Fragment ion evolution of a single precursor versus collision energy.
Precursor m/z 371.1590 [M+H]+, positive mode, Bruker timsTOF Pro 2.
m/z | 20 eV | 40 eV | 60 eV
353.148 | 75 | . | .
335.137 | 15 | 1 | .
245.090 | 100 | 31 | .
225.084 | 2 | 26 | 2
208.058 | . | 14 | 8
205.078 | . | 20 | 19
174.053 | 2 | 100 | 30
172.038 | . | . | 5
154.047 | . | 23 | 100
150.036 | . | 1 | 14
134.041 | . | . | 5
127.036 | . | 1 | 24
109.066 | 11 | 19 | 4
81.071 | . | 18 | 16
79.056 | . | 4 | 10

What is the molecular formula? C18H21F3N2O3. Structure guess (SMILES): O=C(CC1(O)CCCC1)NC1CCN(c2ccccc2C(F)(F)F)C1=O.
